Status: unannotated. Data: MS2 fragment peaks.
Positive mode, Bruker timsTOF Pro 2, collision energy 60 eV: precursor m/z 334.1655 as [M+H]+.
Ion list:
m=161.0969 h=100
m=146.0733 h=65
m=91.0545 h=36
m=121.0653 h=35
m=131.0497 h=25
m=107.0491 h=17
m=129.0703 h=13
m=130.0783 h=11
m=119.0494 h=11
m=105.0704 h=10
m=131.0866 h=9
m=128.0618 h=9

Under [M+H]+, neutral M equals 334.1655 - 1.0073 = 333.1582 Da.
10 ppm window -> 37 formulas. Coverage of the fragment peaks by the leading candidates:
C18H23NO5 +1.8 ppm, 100%
C19H19N5O -2.2 ppm, 100%
C16H20FN5O2 -5.6 ppm, 100%
C17H24N3O2P -7.2 ppm, 100%
C14H19N7O3 +9.9 ppm, 100%
Explained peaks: C18H23NO5 ties C19H19N5O. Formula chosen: C18H23NO5 (+1.8 ppm, RDBE 8).
Taking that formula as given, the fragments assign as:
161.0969 C11H13O+, loss of C7H11NO4
146.0733 C10H10O+, loss of C8H14NO4
131.0497 C9H7O+, loss of C9H17NO4
129.0703 C10H9+, loss of C8H15NO5
121.0653 C8H9O+, loss of C10H15NO4
107.0491 C7H7O+, loss of C11H17NO4
91.0545 C7H7+, loss of C11H17NO5; benzyl/tropylium
Final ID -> COc1ccc2c(c1)CCCC2CC(=O)N1CCOC(C(=O)O)C1 | C18H23NO5
